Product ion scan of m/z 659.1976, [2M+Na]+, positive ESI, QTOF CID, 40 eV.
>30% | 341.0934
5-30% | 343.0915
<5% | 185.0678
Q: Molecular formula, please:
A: C16H18N2O3S
Q: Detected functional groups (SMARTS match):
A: amide, sulfone, benzene ring, pyridine
Q: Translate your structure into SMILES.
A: Cc1ccc(S(=O)(=O)CC(C)NC(=O)c2ccccn2)cc1
